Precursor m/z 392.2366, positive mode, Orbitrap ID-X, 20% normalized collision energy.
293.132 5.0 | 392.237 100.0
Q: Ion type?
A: [M+H]+
Q: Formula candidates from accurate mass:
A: C21H33N3O2S (-0.1 ppm), C15H32F3N3O5 (-0.2 ppm), C13H29N9O5 (+0.4 ppm), C20H35ClFNO3 (+1.0 ppm); 23 CHNOPSFCl formulas within 5 ppm
Q: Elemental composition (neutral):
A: C21H33N3O2S
Q: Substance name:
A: N2,N2-DIMETHYL-N5-[3-(4-METHYLPIPERIDIN-1-YL)PROPYL]-4,5,6,7-TETRAHYDRO-1-BENZOTHIOPHENE-2,5-DICARBOXAMIDE
Q: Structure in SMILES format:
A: CC1CCN(CCCNC(=O)C2CCc3sc(C(=O)N(C)C)cc3C2)CC1
